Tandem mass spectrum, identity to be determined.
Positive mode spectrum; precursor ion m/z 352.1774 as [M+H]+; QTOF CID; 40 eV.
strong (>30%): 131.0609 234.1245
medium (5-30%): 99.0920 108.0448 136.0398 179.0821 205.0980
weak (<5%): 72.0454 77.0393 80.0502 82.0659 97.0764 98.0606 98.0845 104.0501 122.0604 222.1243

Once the [M+H]+ adduct is accounted for, M = 352.1774 - 1.0073 = 351.1701 Da.
Candidates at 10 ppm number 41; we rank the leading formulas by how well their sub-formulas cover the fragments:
C16H22FN5O3 -1.5 ppm, 100%
C19H21N5O2 +1.7 ppm, 100%
C17H26N3O3P -3.0 ppm, 100%
C18H26ClN3O2 -3.5 ppm, 100%
Explained-intensity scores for C19H21N5O2 and C16H22FN5O3 are indistinguishable; the molecular formula is C19H21N5O2 (+1.7 ppm, RDBE 12).
Peak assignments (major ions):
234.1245 C12H16N3O2+, loss of C7H6N2
222.1243 C11H16N3O2+, loss of C8H6N2
205.0980 C11H13N2O2+, loss of C8H9N3
179.0821 C9H11N2O2+, loss of C10H11N3
136.0398 C7H6NO2+, loss of C12H16N4
131.0609 C8H7N2+, loss of C11H15N3O2
108.0448 C6H6NO+, loss of C13H16N4O
99.0920 C5H11N2+, loss of C14H11N3O2
98.0606 C5H8NO+, loss of C14H14N4O
Bond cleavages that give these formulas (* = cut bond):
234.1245 *CN1CCN(C(=O)c2cc(C3CC3)no2)CC1
222.1243 *N1CCN(C(=O)c2cc(C3CC3)no2)CC1
205.0980 *CCN(CC*)C(=O)c1cc(C2CC2)no1
136.0398 *C(=O)c1cc(C2CC2)no1
The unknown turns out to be 2-{[4-(3-cyclopropyl-1,2-oxazole-5-carbonyl)piperazin-1-yl]methyl}-1H-1,3-benzodiazole; its formula is C19H21N5O2 and its SMILES is O=C(c1cc(C2CC2)no1)N1CCN(Cc2nc3ccccc3[nH]2)CC1.
